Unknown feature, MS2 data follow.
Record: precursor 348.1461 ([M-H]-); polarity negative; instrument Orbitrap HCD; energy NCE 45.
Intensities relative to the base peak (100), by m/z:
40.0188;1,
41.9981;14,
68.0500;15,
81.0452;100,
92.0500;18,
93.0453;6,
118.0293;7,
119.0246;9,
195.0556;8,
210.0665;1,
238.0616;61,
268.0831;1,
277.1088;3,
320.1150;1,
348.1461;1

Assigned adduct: [M-H]-. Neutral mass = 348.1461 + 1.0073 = 349.1534 Da.
Tolerance 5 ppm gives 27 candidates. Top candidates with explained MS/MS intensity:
C11H23N7O4S +0.4 ppm, 100%
C19H19N5O2 -1.4 ppm, 100%
C10H21FN9O2P -1.7 ppm, 99%
C14H19F4N5O +2.3 ppm, 100%
C12H24FN7S2 +4.3 ppm, 87%
Candidate C19H19N5O2 preferred (-1.4 ppm, RDBE 13); candidates such as C11H23N7O4S achieve the same coverage only with more heteroatom kinds.
Going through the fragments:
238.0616 C13H8N3O2-, loss of C6H10N2
195.0556 C12H7N2O-, loss of C7H11N3O
119.0246 C6H3N2O-, loss of C13H15N3O
118.0293 C7H4NO-, loss of C12H14N4O
92.0500 C6H6N-, loss of C13H12N4O2
81.0452 C4H5N2-, loss of C15H13N3O2
41.9981 CNO-, loss of C18H18N4O; cyanate
Pieces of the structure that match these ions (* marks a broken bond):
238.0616 *C(=O)Nc1cccc(C(=O)Nc2ccccn2)c1
195.0556 *c1cccc(C(=O)Nc2ccccn2)c1
119.0246 *C(=O)Nc1ccccn1
92.0500 *Nc1cccc(*)c1
This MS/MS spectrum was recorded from c1ccnc(NC(=O)c2cccc(NC(=O)c3cc(C)nn3CC)c2)c1, which has the formula C19H19N5O2.
